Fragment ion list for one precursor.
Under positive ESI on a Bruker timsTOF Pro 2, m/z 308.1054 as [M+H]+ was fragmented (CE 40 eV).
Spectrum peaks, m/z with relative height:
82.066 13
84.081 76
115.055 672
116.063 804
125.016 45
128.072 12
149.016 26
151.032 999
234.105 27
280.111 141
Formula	C16H18ClNO3
Groups	carboxylic acid; amide; benzene ring; pyrrolidine; aryl chloride
Smiles	CC1(C(=O)O)CCN(C(=O)C2(c3ccc(Cl)cc3)CC2)C1
